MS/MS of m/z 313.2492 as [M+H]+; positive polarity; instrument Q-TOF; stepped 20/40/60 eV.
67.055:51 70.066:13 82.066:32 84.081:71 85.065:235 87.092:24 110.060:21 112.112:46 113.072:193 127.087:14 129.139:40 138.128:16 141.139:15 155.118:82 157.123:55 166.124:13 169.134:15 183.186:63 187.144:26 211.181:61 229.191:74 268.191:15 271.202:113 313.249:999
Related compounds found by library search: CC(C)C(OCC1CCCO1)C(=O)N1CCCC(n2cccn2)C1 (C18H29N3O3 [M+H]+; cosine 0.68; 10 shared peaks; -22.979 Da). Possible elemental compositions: C17H32N2O3 (+2.0 ppm), C15H29FN6 (-5.9 ppm), C17H32F4 (-6.7 ppm), C15H31F3N2O (+9.8 ppm); 6 CHNOPSFCl formulas within 10 ppm. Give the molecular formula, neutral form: C17H32N2O3. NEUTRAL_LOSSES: C3H6 (propene) to 271.202. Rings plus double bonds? 3. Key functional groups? amide; tertiary amine; pyrrolidine. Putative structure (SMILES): CC(C)C(OCC1CCCO1)C(=O)N1CC(C)C(N(C)C)C1. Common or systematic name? 1-[3-(dimethylamino)-4-methylpyrrolidin-1-yl]-3-methyl-2-[(oxolan-2-yl)methoxy]butan-1-one.
